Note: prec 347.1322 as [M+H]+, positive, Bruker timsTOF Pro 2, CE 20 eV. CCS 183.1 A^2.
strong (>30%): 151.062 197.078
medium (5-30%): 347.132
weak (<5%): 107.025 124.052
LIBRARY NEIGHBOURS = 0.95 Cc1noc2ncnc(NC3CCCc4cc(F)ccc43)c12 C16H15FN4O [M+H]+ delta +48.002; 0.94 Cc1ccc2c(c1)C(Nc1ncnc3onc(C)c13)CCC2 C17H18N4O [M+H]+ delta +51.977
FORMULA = C17H16F2N4O2
FRAGMENTS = 197.078 C11H11F2O+
SMILES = c1cc2c(cc1OC(F)F)CCCC2Nc1ncnc2onc(C)c12
